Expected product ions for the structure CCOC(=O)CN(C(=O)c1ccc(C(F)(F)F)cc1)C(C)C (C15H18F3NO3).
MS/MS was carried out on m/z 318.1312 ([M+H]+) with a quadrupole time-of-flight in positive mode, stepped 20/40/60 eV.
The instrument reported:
strong (>30%): 145.0264 [C7H4F3+] 173.0218 [C8H4F3O+]
medium (5-30%): 202.0480 [C9H7F3NO+] 230.0429 [C10H7F3NO2+] 244.0948 [C12H13F3NO+] 272.0899 [C13H13F3NO2+]
weak (<5%): 95.0294 276.0848 [C12H13F3NO3+] 318.1312 [C15H19F3NO3+]
